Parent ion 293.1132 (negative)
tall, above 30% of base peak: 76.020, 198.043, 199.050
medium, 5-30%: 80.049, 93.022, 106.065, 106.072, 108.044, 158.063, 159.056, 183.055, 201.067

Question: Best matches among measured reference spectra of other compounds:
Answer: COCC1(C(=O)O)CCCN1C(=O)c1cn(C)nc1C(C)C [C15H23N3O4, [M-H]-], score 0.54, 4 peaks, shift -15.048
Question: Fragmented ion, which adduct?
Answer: [M-H]-
Question: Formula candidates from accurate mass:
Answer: C14H18N2O5 (-3.7 ppm), C20H16F2 (-5.2 ppm), C10H19F5N2S (+5.3 ppm), C17H20ClFO (+6.1 ppm), C8H16F2N8S (+6.1 ppm); 33 CHNOPSFCl formulas within 10 ppm
Question: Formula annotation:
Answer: C14H18N2O5
Question: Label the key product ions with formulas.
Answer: 199.050 C11H7N2O2-; 93.022 C5H3NO-; 76.020 C5H2N-
Question: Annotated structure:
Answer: O(C)c1ccc(C(=O)N2CCCC2(COC)C(=O)O)cn1
Question: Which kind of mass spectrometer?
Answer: Bruker timsTOF Pro 2
Question: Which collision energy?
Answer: 60 eV
Question: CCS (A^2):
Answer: 167.7
